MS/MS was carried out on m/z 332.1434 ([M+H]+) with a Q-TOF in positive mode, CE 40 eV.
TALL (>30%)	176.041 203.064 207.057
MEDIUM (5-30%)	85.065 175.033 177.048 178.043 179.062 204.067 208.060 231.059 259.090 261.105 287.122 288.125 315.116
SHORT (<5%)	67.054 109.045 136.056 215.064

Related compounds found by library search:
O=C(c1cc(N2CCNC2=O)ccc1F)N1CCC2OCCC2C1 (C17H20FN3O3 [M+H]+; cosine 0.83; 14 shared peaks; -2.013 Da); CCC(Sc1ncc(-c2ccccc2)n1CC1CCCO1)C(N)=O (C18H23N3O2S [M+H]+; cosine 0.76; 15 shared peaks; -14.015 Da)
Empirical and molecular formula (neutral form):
C17H21N3O2S
Can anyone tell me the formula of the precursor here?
C17H22N3O2S+
What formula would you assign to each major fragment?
203.064 C11H11N2S+; 179.062 C12H7N2+; 176.041 C9H8N2S+
Which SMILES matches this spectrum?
CC(Sc1ncc(-c2ccccc2)n1CC1CCCO1)C(N)=O
